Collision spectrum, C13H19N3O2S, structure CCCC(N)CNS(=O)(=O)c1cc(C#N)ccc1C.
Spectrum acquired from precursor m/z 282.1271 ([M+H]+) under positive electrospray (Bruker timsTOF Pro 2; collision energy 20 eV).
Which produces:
strong (>30%): 180.0122 [C8H6NO2S+] 209.0386 [C9H9N2O2S+] 265.1006 [C13H17N2O2S+] 282.1273 [C13H20N3O2S+]
medium (5-30%): 69.0702 [C5H9+] 86.0971 [C5H12N+] 116.0502 [C8H6N+] 197.0394 [C8H9N2O2S+]
weak (<5%): 70.0657 [C4H8N+] 144.0561 211.0334
Ion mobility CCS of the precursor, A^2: 173.3
